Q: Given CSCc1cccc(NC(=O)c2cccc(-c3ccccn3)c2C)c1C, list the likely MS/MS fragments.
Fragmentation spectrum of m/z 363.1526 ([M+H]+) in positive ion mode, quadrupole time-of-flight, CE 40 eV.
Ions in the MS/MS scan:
peak_mz, Height (%)
146.0608, 26
167.0738, 7
168.0817, 10
170.0973, 2
196.0764, 100
273.1396, 4
287.1551, 3
315.1506, 8
Ion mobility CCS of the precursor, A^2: 179.9
